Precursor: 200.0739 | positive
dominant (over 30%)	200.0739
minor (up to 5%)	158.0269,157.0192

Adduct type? [M+H]+
Formulas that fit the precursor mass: C9H13NO2S (-0.4 ppm), C7H7F2N5 (-1.6 ppm), C4H14ClN5S (+3.9 ppm)
Chemical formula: C9H13NO2S
Top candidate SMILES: Cc1nc(CC(C)C)sc1C(=O)O
Instrument: Orbitrap ID-X
CE: 20% (normalized)
